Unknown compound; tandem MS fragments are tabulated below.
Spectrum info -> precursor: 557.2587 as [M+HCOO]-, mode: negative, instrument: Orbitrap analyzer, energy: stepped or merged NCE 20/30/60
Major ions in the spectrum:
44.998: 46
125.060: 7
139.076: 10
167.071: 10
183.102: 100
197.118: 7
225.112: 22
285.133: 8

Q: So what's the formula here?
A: C26H40O10
Q: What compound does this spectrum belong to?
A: Cuniloside B
Q: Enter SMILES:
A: CC(C)(O)C1CC=C(C(=O)OCC2OC(OC(=O)C3=CCC(C(C)(C)O)CC3)C(O)C(O)C2O)CC1
Q: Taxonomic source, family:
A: Myrtaceae
